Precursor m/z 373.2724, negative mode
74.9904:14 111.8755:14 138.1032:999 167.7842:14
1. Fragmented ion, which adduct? [M-H]-
2. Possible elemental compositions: C20H34N6O (+0.7 ppm), C20H42N2S2 (+2.0 ppm), C19H39ClN4O (-4.2 ppm), C19H38N2O5 (+4.3 ppm), C22H40F2S (-5.9 ppm); 15 CHNOPSFCl formulas within 10 ppm
3. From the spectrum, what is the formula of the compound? C20H34N6O
4. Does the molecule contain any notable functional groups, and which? urea; pyrazole
5. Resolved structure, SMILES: CCC(NC(=O)Nc1cc(C(C)(C)C)nn1C(C)(C)C)c1cnn(CC)c1
6. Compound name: 3-(1,3-di-tert-butyl-1H-pyrazol-5-yl)-1-[1-(1-ethyl-1H-pyrazol-4-yl)propyl]urea
7. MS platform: Bruker timsTOF Pro 2
8. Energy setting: 40 eV
9. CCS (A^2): 215.8
